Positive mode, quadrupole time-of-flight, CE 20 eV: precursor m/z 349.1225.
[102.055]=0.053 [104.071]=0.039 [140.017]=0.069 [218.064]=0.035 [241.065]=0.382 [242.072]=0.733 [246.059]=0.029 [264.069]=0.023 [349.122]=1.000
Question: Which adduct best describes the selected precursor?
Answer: [M+H]+
Question: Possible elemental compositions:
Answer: C9H22ClFN6O3S (+1.6 ppm), C17H20N2O4S (+2.4 ppm), C18H21FN2S2 (+6.3 ppm), C21H12N6 (+8.3 ppm), C14H22Cl2N4O2 (+9.3 ppm); 94 CHNOPSFCl formulas within 10 ppm
Question: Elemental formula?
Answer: C17H20N2O4S
Question: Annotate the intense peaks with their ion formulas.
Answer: 242.072 C10H14N2O3S+; 241.065 C10H13N2O3S+; 140.017 C6H6NOS+
Question: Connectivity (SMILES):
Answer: c1cc(OCc2nc(CC(=O)N3CC(O)C(O)C3)cs2)ccc1C
